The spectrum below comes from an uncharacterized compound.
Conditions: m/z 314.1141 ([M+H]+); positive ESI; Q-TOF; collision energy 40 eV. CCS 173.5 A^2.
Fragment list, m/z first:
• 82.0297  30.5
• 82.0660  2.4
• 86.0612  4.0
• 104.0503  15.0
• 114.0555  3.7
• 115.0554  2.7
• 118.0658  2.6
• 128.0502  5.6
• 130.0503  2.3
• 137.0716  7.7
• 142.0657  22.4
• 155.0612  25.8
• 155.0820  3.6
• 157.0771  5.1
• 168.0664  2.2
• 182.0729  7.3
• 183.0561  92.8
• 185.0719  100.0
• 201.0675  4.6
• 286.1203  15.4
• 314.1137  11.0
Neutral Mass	313.1063
Formula	C16H15N3O4
Groups	carboxylic acid, amide, benzene ring, morpholine, pyrimidine
Smiles	O=C(O)C1CN(C(=O)c2cnc(-c3ccccc3)nc2)CCO1
